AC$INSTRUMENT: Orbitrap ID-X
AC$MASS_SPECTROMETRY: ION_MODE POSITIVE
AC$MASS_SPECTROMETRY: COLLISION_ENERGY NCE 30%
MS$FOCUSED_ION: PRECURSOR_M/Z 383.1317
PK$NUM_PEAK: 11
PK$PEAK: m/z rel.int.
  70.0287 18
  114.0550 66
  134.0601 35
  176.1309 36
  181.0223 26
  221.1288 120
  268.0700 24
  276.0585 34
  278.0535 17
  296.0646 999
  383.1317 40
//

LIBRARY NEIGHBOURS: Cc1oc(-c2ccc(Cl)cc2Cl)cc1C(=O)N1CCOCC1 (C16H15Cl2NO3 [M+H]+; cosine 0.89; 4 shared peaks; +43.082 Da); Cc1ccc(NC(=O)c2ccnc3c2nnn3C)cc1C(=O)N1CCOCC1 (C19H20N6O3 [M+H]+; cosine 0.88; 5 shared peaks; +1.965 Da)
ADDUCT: [M+H]+
NEUTRAL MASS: 382.1253
CANDIDATE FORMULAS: C15H22N6O2S2 (-0.4 ppm), C10H23ClN10S2 (+1.9 ppm), C17H17F3N4O3 (-2.2 ppm), C17H23ClN4O2S (+3.7 ppm), C10H22F3N4O6P (+4.0 ppm); 71 CHNOPSFCl formulas within 5 ppm
FORMULA: C17H17F3N4O3
PRECURSOR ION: C17H18F3N4O3+
NEUTRAL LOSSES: C4H9NO (morpholine) to 296.0646
SMILES: Cc1c(NC(=O)c2cc(C(F)(F)F)[nH]n2)cccc1C(=O)N1CCOCC1
